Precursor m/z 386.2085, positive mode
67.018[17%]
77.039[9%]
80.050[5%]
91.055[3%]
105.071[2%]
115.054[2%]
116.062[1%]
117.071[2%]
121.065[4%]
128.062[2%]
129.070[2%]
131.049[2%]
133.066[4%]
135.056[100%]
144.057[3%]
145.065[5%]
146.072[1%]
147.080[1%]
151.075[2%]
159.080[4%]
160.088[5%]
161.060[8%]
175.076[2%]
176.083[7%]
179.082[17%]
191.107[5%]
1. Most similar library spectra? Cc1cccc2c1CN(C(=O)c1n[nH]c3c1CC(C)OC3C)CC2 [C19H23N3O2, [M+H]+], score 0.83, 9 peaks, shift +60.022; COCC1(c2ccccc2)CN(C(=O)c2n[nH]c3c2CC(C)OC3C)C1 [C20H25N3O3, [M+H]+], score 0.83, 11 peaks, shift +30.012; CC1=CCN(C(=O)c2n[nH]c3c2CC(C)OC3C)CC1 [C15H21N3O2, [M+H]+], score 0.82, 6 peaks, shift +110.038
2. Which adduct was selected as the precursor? [M+H]+
3. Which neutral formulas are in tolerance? C21H27N3O4 (+2.8 ppm), C11H25F6N7O (-3.3 ppm), C26H27NO2 (-7.7 ppm), C19H26F3N3O2 (+9.1 ppm); 59 CHNOPSFCl formulas within 10 ppm
4. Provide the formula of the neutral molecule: C21H27N3O4
5. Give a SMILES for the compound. COc1cc(CC2CN(C(=O)c3n[nH]c4c3CC(C)OC4C)C2)cc(OC)c1
6. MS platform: Bruker timsTOF Pro 2
7. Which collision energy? 60 eV
8. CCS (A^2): 189.2
